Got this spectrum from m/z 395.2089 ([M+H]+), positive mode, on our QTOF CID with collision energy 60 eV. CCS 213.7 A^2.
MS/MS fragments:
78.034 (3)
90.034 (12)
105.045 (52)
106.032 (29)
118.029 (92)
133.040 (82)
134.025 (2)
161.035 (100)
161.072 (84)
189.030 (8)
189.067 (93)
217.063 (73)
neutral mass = 394.2005
formula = C22H26N4O3
fragments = 189.067 C10H9N2O2+, 161.072 C9H9N2O+, 161.035 C8H5N2O2+
rdbe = 12
smiles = n1(CC)c(=O)[nH]c2cc(C(=O)NCC(N)c3ccc(C(C)C)cc3)ccc2c1=O
name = N-{2-amino-2-[4-(propan-2-yl)phenyl]ethyl}-3-ethyl-2,4-dioxo-1,2,3,4-tetrahydroquinazoline-7-carboxamide
